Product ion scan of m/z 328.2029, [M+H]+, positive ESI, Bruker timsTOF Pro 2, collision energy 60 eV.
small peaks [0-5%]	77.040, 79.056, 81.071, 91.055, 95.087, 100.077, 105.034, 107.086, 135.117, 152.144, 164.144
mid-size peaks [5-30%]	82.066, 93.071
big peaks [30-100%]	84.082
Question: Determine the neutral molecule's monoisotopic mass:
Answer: 327.1947
Question: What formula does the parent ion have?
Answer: C19H26N3O2+
Question: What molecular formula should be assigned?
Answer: C19H25N3O2
Question: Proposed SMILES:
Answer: OC1CCCCC1C1CCCN1Cc1nnc(-c2ccccc2)o1
